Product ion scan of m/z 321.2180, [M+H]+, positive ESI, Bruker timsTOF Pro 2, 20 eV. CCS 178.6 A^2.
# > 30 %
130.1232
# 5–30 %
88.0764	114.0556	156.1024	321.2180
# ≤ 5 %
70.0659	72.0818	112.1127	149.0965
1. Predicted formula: C18H28N2O3
2. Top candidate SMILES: CCOc1ccc(CCNC(=O)N2CCC(C)OC(C)C2)cc1
